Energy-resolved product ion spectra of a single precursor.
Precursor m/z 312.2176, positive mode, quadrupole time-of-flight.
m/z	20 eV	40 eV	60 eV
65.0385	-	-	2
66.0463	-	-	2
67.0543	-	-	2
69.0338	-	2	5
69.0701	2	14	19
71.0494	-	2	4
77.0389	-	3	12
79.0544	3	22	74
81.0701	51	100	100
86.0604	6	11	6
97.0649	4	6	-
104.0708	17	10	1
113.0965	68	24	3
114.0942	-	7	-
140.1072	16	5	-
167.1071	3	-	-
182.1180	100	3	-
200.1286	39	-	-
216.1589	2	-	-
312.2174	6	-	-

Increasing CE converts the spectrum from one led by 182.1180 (C10H16NO2+) to one led by 81.0701 (C6H9+).
ADDUCT: [M+H]+
FORMULA: C17H29NO4
SMILES: COC1CCCC(OC(=O)CC(C)NC(=O)C2CCCC2)C1
